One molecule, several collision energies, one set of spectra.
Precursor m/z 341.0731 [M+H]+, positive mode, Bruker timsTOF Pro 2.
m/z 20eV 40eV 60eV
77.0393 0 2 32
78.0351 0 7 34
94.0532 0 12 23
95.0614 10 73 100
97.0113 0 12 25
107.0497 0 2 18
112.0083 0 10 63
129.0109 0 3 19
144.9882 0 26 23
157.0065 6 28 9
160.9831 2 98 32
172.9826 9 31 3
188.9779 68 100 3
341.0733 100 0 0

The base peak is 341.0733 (C15H18ClN2O3S+) when the collision energy is low and 95.0614 (C5H7N2+) when it is high.
FRAGMENTS: 188.9779 C7H6ClO2S+; 172.9826 C7H6ClOS+; 160.9831 C6H6ClOS+; 157.0065 C5H5N2O2S+; 144.9882 C6H6ClS+; 107.0497 C7H7O+; 95.0614 C5H7N2+; 94.0532 C5H6N2+
FORMULA: C15H17ClN2O3S
SMILES: CCCOc1cc(C)c(Cl)cc1S(=O)(=O)Nc1ccccn1
